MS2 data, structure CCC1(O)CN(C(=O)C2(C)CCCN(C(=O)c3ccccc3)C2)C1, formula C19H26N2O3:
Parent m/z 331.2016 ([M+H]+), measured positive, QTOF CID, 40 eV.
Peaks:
strong (>30%): 105.0343
medium (5-30%): 77.0393 202.1233
